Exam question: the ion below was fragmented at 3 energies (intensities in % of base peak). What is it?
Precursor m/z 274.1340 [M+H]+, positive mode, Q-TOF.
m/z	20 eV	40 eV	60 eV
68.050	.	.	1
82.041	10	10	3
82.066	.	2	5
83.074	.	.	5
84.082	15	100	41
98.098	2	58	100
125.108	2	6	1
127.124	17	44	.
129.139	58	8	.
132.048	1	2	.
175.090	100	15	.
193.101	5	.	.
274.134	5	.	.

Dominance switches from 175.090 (C7H15N2OS+) to 98.098 (C6H12N+) across the collision energy range.
Assign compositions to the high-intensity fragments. 175.090 C7H15N2OS+, 129.139 C7H17N2+, 127.124 C7H15N2+, 98.098 C6H12N+, 84.082 C5H10N+, 82.041 C3H4N3+. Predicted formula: C10H19N5O2S. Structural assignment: CN(C)C1CCCN(S(=O)(=O)c2cnnn2C)C1.
